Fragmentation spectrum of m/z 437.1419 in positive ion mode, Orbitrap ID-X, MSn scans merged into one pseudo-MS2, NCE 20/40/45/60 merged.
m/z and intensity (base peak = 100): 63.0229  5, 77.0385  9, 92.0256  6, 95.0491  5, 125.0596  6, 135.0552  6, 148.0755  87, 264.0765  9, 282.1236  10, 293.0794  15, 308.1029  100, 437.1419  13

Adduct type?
[M+H]+
Provide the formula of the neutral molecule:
C23H18F2N4O3
Which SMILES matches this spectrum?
COc1ccc(-n2c(C)nc3ccc(NC(=O)Nc4cc(F)ccc4F)cc3c2=O)cc1
